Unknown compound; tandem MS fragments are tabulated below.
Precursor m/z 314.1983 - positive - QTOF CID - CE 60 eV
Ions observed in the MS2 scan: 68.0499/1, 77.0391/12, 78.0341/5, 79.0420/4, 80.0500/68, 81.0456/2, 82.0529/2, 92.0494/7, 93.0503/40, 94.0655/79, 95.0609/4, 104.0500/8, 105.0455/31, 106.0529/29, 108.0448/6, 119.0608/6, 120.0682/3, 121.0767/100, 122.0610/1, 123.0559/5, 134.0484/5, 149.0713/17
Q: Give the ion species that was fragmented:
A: [M+H]+
Q: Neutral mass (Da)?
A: 313.1903
Q: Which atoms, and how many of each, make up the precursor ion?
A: C17H24N5O+
Q: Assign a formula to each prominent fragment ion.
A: 121.0767 C7H9N2+, 106.0529 C6H6N2+, 105.0455 C6H5N2+, 94.0655 C6H8N+, 80.0500 C5H6N+
Q: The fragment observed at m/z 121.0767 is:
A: C7H9N2+
Q: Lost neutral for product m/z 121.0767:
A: C10H15N3O
Q: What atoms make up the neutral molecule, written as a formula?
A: C17H23N5O
Q: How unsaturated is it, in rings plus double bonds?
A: 9
Q: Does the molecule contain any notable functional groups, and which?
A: amide; piperidine; imidazole; pyrazole
Q: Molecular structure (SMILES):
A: Cn1cc(C(=O)N2CCC(Cc3ncc[nH]3)CC2)c(C2CC2)n1
